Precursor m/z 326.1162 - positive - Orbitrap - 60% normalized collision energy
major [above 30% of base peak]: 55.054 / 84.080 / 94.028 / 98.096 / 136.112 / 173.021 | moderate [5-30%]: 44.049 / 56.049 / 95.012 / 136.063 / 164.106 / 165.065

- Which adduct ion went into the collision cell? [M+H]+
- Exact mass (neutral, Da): 325.1096
- Composition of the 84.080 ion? C5H10N+
- MolecularFormula: C14H19N3O4S
- Which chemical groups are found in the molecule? sulfonamide, piperidine, furan
- Suggested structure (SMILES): CCc1nnc(-c2ccc(S(=O)(=O)N3CCCC(C)C3)o2)o1
- Identify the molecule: 1-{[5-(5-ETHYL-1,3,4-OXADIAZOL-2-YL)FURAN-2-YL]SULFONYL}-3-METHYLPIPERIDINE
